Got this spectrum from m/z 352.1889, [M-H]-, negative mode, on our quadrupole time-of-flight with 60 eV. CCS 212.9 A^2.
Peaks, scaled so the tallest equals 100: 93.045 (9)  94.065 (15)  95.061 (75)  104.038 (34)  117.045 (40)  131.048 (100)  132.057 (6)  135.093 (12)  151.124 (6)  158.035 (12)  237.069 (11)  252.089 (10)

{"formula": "C18H23N7O", "smiles": "CCc1c(C(=O)Nc2cccc(-c3nnnn3C)c2)cnn1C(C)(C)C", "name": "1-tert-butyl-5-ethyl-N-[3-(1-methyl-1H-1,2,3,4-tetrazol-5-yl)phenyl]-1H-pyrazole-4-carboxamide"}
